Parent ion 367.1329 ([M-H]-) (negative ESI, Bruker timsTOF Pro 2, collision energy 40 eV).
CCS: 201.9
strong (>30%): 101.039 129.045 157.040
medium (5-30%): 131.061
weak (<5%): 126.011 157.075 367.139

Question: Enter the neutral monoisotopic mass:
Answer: 368.1404
Question: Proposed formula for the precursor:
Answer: C20H20ClN4O-
Question: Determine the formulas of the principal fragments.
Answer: 157.040 C9H5N2O-; 131.061 C8H7N2-; 129.045 C8H5N2-; 101.039 C8H5-
Question: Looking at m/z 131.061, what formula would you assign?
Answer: C8H7N2-
Question: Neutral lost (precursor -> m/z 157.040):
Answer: C11H15ClN2
Question: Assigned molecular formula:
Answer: C20H21ClN4O
Question: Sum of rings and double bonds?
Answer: 12
Question: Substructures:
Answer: amide; aniline nitrogen; benzene ring; pyrazole; aryl chloride
Question: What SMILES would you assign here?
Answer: O=C(Cc1n[nH]c2ccccc12)N1CCCN(c2ccccc2Cl)CC1
